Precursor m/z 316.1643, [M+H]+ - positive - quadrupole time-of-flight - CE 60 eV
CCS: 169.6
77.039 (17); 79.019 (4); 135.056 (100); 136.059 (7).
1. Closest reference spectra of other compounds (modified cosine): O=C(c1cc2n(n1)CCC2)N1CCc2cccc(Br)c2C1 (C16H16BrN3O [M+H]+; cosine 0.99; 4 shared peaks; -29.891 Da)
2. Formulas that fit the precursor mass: C15H20F3N3O (+3.7 ppm), C9H23ClFN7O2 (-4.9 ppm), C10H27ClN5O2P (-6.6 ppm), C14H22FN3O4 (-7.6 ppm), C12H21N5O5 (+8.7 ppm); 33 CHNOPSFCl formulas within 10 ppm
3. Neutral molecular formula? C15H20F3N3O
4. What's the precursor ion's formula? C15H21F3N3O+
5. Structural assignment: O=C(NCC1CCCCC1C(F)(F)F)c1cc2n(n1)CCC2
